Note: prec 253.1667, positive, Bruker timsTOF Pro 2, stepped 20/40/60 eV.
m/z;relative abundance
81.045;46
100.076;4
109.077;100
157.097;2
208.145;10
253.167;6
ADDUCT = [M+H]+
CANDIDATE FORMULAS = C9H21FN4O3 (-1.4 ppm), C12H20N4O2 (+3.2 ppm), C11H25ClN2O2 (-4.1 ppm); 6 CHNOPSFCl formulas within 10 ppm
FORMULA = C12H20N4O2
SMILES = CCn1nccc1CN1CC(OC)CC1C(N)=O
NAME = (2S,4S)-1-[(1-ethyl-1H-pyrazol-5-yl)methyl]-4-methoxypyrrolidine-2-carboxamide
